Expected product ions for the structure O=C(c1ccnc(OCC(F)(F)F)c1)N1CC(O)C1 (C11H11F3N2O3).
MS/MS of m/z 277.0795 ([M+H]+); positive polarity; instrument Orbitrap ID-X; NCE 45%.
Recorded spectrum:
157.033	20	C7H5F2NO+
177.040	49	C7H6F3NO+
177.066	21	C9H9N2O2+
194.042	66
204.027	100	C8H5F3NO2+
209.030	21
213.047	17	C9H7F2N2O2+
233.053	90	C9H8F3N2O2+
